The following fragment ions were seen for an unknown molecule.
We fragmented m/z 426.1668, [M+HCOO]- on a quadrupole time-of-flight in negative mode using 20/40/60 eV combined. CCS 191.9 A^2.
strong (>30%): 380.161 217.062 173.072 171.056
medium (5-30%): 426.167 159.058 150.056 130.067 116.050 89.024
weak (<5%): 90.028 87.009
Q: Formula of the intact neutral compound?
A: C21H23N3O4
Q: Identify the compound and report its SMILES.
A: CCc1ccc(C2COCCN2C(=O)Cn2cc(C(N)=O)c3ccccc32)o1
Q: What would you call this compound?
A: 1-{2-[3-(5-ethylfuran-2-yl)morpholin-4-yl]-2-oxoethyl}-1H-indole-3-carboxamide
